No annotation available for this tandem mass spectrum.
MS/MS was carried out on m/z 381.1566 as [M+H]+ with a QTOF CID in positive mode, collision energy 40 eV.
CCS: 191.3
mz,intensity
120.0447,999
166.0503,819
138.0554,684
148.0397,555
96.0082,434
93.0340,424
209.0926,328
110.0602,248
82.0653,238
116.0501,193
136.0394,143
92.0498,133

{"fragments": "166.0503 C8H8NO3+, 148.0397 C8H6NO2+, 138.0554 C7H8NO2+, 120.0447 C7H6NO+, 96.0082 C4H2NO2+", "formula": "C20H20N4O4", "groups": "amide; lactam; nitrile; benzene ring; piperazine", "smiles": "c1(C(=O)N2CCN(Cc3ccc(C#N)cc3)C(=O)C2)ncoc1C1CCCO1"}
